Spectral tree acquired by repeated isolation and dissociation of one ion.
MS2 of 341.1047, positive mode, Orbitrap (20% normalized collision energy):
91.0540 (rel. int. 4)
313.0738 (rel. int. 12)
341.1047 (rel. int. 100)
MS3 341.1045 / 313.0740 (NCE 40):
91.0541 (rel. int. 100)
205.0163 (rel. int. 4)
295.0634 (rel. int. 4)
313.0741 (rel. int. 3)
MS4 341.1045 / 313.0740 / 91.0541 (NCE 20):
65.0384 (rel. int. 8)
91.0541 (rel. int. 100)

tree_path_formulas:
C19H18ClN2O2+, minus C2H4 gives C17H14ClN2O2+, minus C10H7ClN2O2 gives C7H7+
adduct	[M+H]+
formula	C19H17ClN2O2
smiles	CCOC(=O)c1cnc2c(Cl)cccc2c1NCc1ccccc1
